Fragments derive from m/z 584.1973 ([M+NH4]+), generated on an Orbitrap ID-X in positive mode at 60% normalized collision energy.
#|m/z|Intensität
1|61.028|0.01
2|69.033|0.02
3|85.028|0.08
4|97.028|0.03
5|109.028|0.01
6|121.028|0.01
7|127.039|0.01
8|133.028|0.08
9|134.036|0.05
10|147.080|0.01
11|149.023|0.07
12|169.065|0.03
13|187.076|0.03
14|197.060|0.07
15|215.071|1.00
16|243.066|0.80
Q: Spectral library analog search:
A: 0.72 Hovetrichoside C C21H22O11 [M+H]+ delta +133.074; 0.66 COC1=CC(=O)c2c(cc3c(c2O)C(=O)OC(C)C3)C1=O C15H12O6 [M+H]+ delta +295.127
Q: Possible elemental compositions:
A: C26H30O14 (-0.1 ppm), C18H28ClF5N8O3S (+3.7 ppm), C16H37Cl2N10O2PS2 (-3.9 ppm); 370 CHNOPSFCl formulas within 5 ppm
Q: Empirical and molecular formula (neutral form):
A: C26H30O14
Q: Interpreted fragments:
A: 243.066 C14H11O4+, 215.071 C13H11O3+, 197.060 C13H9O2+, 149.023 C8H5O3+, 134.036 C8H6O2+, 133.028 C8H5O2+, 85.028 C4H5O2+
Q: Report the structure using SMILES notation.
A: OCC1OC(Oc2cc(O)cc(-c3cc4ccc(OC5OC(CO)C(O)C(O)C5O)cc4o3)c2)C(O)C(O)C1O
Q: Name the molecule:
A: Mulberroside F
